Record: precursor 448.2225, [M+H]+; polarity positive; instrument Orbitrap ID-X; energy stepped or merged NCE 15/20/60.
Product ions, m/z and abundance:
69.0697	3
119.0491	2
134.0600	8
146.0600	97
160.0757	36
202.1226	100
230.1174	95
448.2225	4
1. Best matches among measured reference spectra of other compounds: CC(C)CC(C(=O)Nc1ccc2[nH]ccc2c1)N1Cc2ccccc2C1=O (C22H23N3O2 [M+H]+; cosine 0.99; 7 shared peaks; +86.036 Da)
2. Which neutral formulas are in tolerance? C18H39ClFN3O2S2 (-0.9 ppm), C26H29N3O4 (-1.3 ppm), C19H34F4NO4P (-2.1 ppm), C26H35ClFNS (-2.4 ppm); 66 CHNOPSFCl formulas within 5 ppm
3. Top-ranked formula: C26H29N3O4
4. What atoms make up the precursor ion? C26H30N3O4+
5. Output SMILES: COC(=O)C(Cc1c[nH]c2ccccc12)NC(=O)C(CC(C)C)N1Cc2ccccc2C1=O
6. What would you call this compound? EiM08-03966
